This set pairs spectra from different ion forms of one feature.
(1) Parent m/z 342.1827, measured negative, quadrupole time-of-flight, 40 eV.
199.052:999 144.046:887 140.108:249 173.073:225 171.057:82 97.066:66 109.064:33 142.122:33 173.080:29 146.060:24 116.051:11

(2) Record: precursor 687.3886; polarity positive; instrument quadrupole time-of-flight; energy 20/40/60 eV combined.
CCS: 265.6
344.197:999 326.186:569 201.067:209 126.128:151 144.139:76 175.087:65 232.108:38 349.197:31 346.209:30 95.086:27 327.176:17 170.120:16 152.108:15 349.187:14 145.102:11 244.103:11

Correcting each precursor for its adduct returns 343.1900 from 342.1827 as [M-H]-; 343.1907 from 687.3886 as [2M+H]+.
FORMULA: C19H25N3O3
FRAGMENTS: from the [2M+H]+ precursor, 344.197 C19H26N3O3+; 326.186 C19H24N3O2+; 201.067 C11H9N2O2+; 144.139 C8H18NO+; 126.128 C8H16N+
SMILES: CN(CC1CCCCC1O)C(=O)NCc1cc(=O)[nH]c2ccccc12
